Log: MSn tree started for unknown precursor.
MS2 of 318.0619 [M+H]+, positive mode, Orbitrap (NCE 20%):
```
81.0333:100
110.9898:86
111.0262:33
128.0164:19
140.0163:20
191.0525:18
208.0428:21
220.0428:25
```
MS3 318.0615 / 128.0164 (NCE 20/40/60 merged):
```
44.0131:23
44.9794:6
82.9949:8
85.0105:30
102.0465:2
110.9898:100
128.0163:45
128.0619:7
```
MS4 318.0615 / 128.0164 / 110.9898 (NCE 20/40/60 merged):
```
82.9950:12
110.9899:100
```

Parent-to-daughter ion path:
C16H16NO2S2+, minus C11H10OS gives C5H6NOS+, minus H3N gives C5H3OS+
formula	C16H15NO2S2
smiles	C(CN(Cc1ccoc1)C(=O)c1cccs1)c1cccs1
